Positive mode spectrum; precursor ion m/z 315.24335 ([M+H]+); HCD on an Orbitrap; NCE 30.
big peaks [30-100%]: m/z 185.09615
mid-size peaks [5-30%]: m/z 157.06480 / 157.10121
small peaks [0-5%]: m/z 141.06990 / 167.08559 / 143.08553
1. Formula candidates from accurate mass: C20H30N2O (+0.8 ppm), C17H31FN2O2 (-2.8 ppm), C18H35O2P (-4.4 ppm), C15H30F4N2 (+5.0 ppm), C19H35ClO (-5.0 ppm); 6 CHNOPSFCl formulas within 5 ppm
2. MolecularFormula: C20H30N2O
3. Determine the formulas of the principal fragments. 185.09615 C13H13O+, 157.10121 C12H13+, 157.06480 C11H9O+
4. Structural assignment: c1ccc2c(CNCCCN(CC)CC)c(OCC)ccc2c1
